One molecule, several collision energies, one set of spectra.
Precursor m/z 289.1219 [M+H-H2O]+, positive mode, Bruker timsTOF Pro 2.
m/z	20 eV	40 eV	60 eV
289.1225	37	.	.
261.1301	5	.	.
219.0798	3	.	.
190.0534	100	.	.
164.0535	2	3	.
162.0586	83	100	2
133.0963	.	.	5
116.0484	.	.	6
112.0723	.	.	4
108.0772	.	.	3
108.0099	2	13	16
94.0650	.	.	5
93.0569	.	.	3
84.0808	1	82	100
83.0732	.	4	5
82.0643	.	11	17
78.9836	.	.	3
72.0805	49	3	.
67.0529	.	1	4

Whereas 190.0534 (C7H12NO3S+) is the most intense fragment under gentle conditions, 84.0808 (C5H10N+) prevails under harsh ones.
Q: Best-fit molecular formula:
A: C12H22N2O5S
Q: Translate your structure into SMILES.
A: CC(C)N(CC(=O)O)C(=O)C1CCN(S(C)(=O)=O)CC1
Q: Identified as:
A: 2-[1-(1-methanesulfonylpiperidin-4-yl)-N-(propan-2-yl)formamido]acetic acid
